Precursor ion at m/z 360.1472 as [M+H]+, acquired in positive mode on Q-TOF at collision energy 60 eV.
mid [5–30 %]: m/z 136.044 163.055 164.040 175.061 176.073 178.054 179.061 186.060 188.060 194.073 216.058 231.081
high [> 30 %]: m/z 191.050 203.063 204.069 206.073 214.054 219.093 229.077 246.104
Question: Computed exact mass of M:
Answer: 359.1394
Question: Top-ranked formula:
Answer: C17H18FN5O3
Question: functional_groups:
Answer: alcohol, methoxy, aniline nitrogen, benzene ring, pyrrolidine, pyrazole, pyrimidine
Question: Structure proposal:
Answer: COc1ccc2c(N3CC(O)C(Oc4cnn(C)c4)C3)ncnc2c1F
